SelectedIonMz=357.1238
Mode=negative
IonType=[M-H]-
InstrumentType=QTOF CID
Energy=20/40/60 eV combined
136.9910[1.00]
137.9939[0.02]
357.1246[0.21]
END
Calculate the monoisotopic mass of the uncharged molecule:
358.1309
Formula:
C17H19ClN6O
What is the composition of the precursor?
C17H18ClN6O-
Which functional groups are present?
amide, nitrile, pyridine, piperidine, pyrazole, aryl chloride
Can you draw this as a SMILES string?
Cc1cc(N2CCCC(NC(=O)c3ncc(C#N)cc3Cl)C2)n(C)n1
Identity:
3-chloro-5-cyano-N-[1-(1,3-dimethyl-1H-pyrazol-5-yl)piperidin-3-yl]pyridine-2-carboxamide
